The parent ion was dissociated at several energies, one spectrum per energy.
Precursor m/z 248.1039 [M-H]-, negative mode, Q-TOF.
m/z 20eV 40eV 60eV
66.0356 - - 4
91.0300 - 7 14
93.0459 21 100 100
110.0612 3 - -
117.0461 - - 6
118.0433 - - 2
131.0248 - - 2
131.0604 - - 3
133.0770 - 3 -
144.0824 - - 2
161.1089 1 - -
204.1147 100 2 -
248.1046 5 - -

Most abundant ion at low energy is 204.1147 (C11H14N3O-); at high energy it is 93.0459 (C5H5N2-).
Fragment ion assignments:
204.1147 C11H14N3O-; 93.0459 C5H5N2-; 91.0300 C5H3N2-
Identify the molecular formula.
C12H15N3O3
Which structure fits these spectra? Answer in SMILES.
CC1NC(=O)CCC1Nc1cccc(C(=O)O)n1
